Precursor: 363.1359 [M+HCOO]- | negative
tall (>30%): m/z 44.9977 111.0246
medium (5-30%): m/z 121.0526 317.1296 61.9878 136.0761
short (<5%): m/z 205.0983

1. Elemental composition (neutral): C17H19FN2O3
2. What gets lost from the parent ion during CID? CH2O2 (formic acid from the adduct) to 317.1296
3. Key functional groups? methoxy, urea, benzene ring, aryl fluoride
4. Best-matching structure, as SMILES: COc1ccc(C)cc1NC(=O)NCCOc1ccc(F)cc1
5. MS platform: Orbitrap ID-X
6. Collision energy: NCE 15/20/60 merged
